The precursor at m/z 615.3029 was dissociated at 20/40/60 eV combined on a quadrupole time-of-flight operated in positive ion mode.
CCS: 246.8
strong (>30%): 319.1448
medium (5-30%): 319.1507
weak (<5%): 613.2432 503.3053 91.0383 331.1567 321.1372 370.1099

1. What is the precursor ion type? [2M+Na]+
2. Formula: C15H24N2O2S
3. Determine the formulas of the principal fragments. 319.1448 C15H24N2NaO2S+
